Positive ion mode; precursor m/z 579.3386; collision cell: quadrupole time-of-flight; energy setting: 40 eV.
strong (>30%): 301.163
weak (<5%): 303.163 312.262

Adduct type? [2M+Na]+
Composition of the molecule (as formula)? C14H22N4O2
Assigned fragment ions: 301.163 C14H22N4NaO2+
